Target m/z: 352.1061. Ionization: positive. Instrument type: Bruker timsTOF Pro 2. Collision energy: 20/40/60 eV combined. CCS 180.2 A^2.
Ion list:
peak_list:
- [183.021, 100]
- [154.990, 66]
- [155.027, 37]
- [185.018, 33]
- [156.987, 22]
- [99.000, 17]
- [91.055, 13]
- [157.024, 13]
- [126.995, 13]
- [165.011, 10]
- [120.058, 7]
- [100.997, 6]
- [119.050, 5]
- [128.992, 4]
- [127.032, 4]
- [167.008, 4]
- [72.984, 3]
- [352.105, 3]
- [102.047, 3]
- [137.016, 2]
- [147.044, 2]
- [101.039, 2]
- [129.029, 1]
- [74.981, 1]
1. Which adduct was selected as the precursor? [M+H]+
2. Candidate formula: C16H18ClN3O4
3. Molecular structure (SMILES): CCOc1cc(Cl)ccc1C(=O)N1CC(O)CC1c1nc(C)no1
